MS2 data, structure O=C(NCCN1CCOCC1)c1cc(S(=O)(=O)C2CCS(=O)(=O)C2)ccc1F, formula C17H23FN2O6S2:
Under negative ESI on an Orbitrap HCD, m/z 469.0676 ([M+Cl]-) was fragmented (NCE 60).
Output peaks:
mz=41.998 y=38
mz=75.023 y=33
mz=95.029 y=100
mz=119.016 y=50
mz=182.977 y=63
mz=251.118 y=55
